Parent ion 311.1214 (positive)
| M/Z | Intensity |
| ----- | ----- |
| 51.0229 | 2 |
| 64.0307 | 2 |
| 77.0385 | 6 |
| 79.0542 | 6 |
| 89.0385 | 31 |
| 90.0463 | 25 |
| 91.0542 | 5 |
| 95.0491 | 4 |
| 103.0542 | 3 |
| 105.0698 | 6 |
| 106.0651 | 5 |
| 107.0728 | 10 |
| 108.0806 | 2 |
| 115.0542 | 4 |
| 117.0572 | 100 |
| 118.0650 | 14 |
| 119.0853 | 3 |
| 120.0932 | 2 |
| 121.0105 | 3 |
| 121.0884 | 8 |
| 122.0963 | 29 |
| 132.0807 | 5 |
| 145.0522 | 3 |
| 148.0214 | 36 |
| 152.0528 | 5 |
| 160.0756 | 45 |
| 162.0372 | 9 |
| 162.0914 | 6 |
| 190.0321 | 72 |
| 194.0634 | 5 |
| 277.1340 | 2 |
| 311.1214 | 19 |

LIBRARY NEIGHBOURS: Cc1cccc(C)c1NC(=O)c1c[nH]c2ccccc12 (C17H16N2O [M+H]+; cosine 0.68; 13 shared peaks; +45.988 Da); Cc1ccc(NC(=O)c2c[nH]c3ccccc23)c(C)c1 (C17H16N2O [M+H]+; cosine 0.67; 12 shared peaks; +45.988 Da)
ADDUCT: [M+H]+
FORMULA: C18H18N2OS
SMILES: c1[nH]c2ccccc2c1SCC(=O)Nc1cc(C)cc(C)c1
INSTRUMENT: Orbitrap ID-X, MSn scans merged into one pseudo-MS2
COLLISION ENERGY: merged NCE 15/20/40/60
